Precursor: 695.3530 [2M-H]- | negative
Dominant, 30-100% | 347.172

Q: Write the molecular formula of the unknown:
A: C17H24N4O4
Q: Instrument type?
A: Bruker timsTOF Pro 2
Q: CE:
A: 20 eV
Q: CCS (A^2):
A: 262.7
